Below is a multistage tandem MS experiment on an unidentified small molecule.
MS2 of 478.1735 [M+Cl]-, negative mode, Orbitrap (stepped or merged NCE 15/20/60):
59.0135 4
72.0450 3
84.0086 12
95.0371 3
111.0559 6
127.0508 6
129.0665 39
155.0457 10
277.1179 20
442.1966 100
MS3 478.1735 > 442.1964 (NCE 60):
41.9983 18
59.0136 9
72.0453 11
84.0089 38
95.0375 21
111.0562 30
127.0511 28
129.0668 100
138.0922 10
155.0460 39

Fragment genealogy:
C23H29ClN3O6- -(ClH)-> C23H28N3O6-
Proposed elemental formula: C23H29N3O6
Identify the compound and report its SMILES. C1C(O)CC(C(=O)NC(CC(=O)O)c2ccccc2)N1C(=O)C(c1cc(C)no1)C(C)C
What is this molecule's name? VHL Ligand 8
